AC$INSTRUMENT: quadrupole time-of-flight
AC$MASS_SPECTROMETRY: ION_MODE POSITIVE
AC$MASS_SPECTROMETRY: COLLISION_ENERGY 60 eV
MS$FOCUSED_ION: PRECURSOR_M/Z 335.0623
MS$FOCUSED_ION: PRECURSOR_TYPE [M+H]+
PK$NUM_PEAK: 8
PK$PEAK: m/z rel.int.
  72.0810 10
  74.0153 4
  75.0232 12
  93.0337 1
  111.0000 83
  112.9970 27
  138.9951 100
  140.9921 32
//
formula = C16H15ClN2O2S
smiles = C1CCCN1C(=O)c1ccsc1NC(=O)c1ccccc1Cl
